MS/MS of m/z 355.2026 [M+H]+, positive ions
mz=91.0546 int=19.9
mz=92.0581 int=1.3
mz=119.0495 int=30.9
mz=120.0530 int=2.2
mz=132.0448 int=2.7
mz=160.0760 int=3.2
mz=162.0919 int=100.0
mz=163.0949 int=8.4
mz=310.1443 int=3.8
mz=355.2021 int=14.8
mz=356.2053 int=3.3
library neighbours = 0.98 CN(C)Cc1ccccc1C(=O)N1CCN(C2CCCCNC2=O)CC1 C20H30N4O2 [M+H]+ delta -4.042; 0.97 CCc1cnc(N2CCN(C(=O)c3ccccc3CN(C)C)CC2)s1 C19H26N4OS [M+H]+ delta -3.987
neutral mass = 354.1943
formula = C21H26N2O3
fragments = 162.0919 C10H12NO+; 119.0495 C8H7O+; 91.0546 C7H7+
rdbe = 10
smiles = COc1cccc(C2CN(C(=O)c3ccccc3CN(C)C)CCO2)c1
instrument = Bruker timsTOF Pro 2
collision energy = stepped 20/40/60 eV
ccs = 182.3
